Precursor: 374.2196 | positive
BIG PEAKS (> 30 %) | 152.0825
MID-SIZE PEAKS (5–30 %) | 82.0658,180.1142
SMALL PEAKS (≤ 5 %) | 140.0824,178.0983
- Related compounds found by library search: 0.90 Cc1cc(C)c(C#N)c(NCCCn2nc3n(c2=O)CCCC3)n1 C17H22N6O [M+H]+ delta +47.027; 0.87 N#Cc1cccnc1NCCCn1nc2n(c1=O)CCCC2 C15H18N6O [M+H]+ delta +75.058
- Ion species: [M+H]+
- Suggest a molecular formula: C19H27N5O3
- State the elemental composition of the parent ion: C19H28N5O3+
- Peak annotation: 180.1142 C9H14N3O+, 152.0825 C7H10N3O+, 140.0824 C6H10N3O+
- Name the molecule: 1-[2-(3-methylphenoxy)ethyl]-3-(3-{3-oxo-2H,3H,5H,6H,7H,8H-[1,2,4]triazolo[4,3-a]pyridin-2-yl}propyl)urea
- Deduced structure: Cc1cccc(OCCNC(=O)NCCCn2nc3n(c2=O)CCCC3)c1
- Which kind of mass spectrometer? Bruker timsTOF Pro 2
- Collision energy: 60 eV
- CCS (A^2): 195.6
